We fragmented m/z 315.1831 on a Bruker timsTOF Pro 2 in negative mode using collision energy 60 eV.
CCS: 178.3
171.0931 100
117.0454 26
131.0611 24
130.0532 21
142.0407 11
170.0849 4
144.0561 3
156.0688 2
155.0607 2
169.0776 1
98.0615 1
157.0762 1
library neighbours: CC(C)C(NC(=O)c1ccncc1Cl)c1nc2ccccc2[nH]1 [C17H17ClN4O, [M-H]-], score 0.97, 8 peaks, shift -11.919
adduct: [M-H]-
formula: C17H24N4O2
rdbe: 8
groups: alcohol; urea; benzene ring; piperidine; imidazole
smiles: CC(C)C(NC(=O)N1CCCC(O)C1)c1nc2ccccc2[nH]1
name: N-[1-(1H-1,3-benzodiazol-2-yl)-2-methylpropyl]-3-hydroxypiperidine-1-carboxamide
